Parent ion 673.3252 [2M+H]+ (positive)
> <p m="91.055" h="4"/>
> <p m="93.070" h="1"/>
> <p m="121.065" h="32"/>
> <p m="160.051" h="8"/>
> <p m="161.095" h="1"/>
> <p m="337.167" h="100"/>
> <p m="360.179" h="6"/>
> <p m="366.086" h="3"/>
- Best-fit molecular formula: C19H20N4O2
- Which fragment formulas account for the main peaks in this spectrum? 337.167 C19H21N4O2+, 160.051 C8H6N3O+, 121.065 C8H9O+
- Which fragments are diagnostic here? 91.055 = benzyl/tropylium
- Any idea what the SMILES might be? COc1ccccc1CN(C(=O)c1cnc2c(c1)ncn2C)C1CC1
- Which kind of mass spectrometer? Bruker timsTOF Pro 2
- Which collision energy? stepped 20/40/60 eV
- Collision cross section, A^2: 251.8
